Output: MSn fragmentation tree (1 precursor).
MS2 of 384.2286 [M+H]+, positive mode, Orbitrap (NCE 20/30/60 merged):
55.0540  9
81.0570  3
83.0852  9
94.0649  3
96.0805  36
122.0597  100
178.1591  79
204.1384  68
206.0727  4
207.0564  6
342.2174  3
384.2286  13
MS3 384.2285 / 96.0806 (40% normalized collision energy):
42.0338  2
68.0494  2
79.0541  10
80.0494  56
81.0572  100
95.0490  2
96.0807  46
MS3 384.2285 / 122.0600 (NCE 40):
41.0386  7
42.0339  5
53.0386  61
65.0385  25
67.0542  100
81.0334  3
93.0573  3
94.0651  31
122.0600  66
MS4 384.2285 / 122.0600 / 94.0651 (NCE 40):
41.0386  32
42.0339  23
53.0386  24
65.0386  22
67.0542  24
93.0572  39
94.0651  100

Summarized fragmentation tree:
C22H30N3O3+, minus C16H20N2O3 gives C6H10N+
C22H30N3O3+, minus C15H22N2O2 gives C7H8NO+, minus CO gives C6H8N+
formula	C22H29N3O3
name	1-cyclohexyl-N-(4-acetamido-3-methoxyphenyl)-2,5-dimethyl-1H-pyrrole-3-carboxamide
smiles	COc1cc(NC(=O)c2cc(C)n(C3CCCCC3)c2C)ccc1NC(C)=O
